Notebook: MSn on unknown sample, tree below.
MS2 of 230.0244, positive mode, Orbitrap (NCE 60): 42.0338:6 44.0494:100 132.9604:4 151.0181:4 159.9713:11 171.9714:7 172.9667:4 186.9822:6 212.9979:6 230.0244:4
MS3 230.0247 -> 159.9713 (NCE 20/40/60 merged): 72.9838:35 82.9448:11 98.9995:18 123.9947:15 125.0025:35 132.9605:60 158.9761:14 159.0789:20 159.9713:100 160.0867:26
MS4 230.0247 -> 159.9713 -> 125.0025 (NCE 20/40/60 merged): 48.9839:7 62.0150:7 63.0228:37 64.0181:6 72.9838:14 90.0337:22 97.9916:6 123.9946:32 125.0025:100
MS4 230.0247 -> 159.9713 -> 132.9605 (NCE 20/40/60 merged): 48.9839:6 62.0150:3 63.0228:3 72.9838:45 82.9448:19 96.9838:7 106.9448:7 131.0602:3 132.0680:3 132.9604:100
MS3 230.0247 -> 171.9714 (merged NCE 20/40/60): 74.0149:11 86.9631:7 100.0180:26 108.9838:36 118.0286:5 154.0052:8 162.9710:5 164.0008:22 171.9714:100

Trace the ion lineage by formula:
C9H10Cl2N3+ -(C3H6N2)-> C6H4Cl2N+ -(Cl)-> C6H4ClN+
C9H10Cl2N3+ -(C3H6N2)-> C6H4Cl2N+ -(CHN)-> C5H3Cl2+
C9H10Cl2N3+ -(C2H6N2)-> C7H4Cl2N+
Q: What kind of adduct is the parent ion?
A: [M+H]+
Q: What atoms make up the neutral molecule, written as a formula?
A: C9H9Cl2N3
Q: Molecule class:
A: Benzene and substituted derivatives / Halobenzenes
Q: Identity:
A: clonidine
Q: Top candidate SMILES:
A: Clc1cccc(Cl)c1NC1=NCCN1
